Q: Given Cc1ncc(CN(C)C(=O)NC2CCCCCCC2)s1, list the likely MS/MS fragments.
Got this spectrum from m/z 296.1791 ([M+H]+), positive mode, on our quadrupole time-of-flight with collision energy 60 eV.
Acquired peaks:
M/Z  RelativeIntensity
100.022  1.00
112.022  0.18
102.038  0.10
70.995  0.08
68.050  0.05
73.011  0.03
Ion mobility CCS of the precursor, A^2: 180.1
